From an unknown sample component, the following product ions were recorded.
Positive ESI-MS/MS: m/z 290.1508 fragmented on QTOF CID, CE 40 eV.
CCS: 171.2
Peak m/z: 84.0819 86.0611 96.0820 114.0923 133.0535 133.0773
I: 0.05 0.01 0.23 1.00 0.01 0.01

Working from [M+H]+: M = 290.1508 - 1.0073 = 289.1435 Da.
Within 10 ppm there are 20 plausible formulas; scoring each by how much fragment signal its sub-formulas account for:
C8H19N9OS +0.7 ppm, 100%
C12H20FN3O4 -0.9 ppm, 100%
C15H19N3O3 +3.1 ppm, 100%
C10H20ClN7O +6.0 ppm, 100%
C9H20N7O2P +6.6 ppm, 100%
Coverage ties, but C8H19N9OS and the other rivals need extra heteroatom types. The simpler C15H19N3O3 is right (+3.1 ppm; RDBE 8).
With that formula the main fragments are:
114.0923 C6H12NO+, loss of C9H8N2O2
96.0820 C6H10N+, loss of C9H10N2O3
84.0819 C5H10N+, loss of C10H10N2O3; tetrahydropyridinium (piperidine type)
Substructures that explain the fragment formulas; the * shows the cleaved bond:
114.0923 *CN1CCCC(O)C1
96.0820 *CN1CCCC(*)C1
84.0819 *C1CCCN(*)C1
Structure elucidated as O=C(CN1CCCC(O)C1)N1CC(=O)Nc2ccccc21; its formula is C15H19N3O3.
